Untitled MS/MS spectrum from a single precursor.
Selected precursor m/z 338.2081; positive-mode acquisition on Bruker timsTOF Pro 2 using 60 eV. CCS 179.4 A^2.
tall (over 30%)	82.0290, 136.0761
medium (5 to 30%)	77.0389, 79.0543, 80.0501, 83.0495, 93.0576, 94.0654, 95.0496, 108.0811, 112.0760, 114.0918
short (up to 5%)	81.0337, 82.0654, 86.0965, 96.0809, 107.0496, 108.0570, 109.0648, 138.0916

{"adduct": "[M+H]+", "formula": "C17H27N3O4", "smiles": "Cc1cc(C2(C(=O)N(C)CC3CN(C)CCO3)CCOCC2)on1"}
